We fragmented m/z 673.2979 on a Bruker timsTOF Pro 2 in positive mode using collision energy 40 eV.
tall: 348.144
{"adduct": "[2M+Na]+", "neutral_mass": "325.1539", "formula": "C17H19N5O2", "precursor_ion": "C34H38N10NaO4+", "fragments": "348.144 C17H19N5NaO2+", "rdbe": "11"}
